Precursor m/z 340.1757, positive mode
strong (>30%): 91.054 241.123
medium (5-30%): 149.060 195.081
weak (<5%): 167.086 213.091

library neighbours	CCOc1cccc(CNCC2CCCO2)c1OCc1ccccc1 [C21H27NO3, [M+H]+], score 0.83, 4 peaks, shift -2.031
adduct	[M+H]+
formula	C18H21N5O2
smiles	CCOc1cc(CNc2nnnn2C)ccc1OCc1ccccc1
name	N-[4-(benzyloxy)-3-ethoxybenzyl]-1-methyl-1H-tetrazol-5-amine
instrument	Orbitrap ID-X
collision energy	NCE 20%
